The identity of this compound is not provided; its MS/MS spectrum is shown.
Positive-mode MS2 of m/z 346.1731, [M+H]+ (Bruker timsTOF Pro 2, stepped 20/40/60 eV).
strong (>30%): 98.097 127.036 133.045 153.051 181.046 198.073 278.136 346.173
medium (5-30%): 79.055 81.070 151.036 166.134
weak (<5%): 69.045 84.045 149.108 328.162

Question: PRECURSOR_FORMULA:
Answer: C19H22F2N3O+
Question: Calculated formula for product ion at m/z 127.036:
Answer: C7H5F2+
Question: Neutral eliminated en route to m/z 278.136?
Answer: C3H4N2
Question: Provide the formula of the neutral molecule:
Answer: C19H21F2N3O
Question: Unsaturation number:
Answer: 10
Question: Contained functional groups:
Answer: amide; benzene ring; pyrazole; aryl fluoride
Question: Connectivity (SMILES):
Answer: O=C(NC1CCCCC1n1cccn1)C1CC1c1c(F)cccc1F
